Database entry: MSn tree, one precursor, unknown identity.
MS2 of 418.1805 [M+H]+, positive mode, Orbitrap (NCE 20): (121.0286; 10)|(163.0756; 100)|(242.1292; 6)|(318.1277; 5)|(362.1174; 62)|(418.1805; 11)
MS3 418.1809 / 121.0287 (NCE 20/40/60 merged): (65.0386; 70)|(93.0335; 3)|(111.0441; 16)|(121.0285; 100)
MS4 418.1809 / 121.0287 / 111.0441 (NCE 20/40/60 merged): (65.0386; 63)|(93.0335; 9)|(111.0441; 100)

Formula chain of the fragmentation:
C21H28N3O4S+, minus C14H23N3O2S gives C7H5O2+
Formula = C21H27N3O4S
Smiles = CC(C)Oc1ccc(C(=O)Nc2nc3c(s2)CN(C(=O)OC(C)(C)C)CC3)cc1
Name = autogramin-2
